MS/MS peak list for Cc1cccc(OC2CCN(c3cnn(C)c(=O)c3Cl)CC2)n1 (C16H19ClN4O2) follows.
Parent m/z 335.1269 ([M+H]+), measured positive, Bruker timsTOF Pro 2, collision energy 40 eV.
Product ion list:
> 30 %: 172.028, 226.075
5–30 %: 110.060, 198.044, 170.012, 92.050, 154.006, 155.050
≤ 5 %: 190.099
Collision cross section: 178.4
